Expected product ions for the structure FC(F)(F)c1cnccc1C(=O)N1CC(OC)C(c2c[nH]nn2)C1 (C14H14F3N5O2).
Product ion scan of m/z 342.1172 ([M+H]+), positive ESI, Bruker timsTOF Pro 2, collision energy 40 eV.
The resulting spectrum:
#1 77.0392 (4)
#2 80.0495 (9) <C5H6N+>
#3 92.0495 (8)
#4 107.0614 (3)
#5 108.0695 (11)
#6 119.0112 (3)
#7 146.0214 (89) <C6H3F3N+>
#8 170.0410 (5)
#9 173.0221 (24)
#10 174.0167 (100) <C7H3F3NO+>
#11 207.0566 (9) <C10H8FN2O2+>
#12 222.0694 (7)
CCS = 170.2
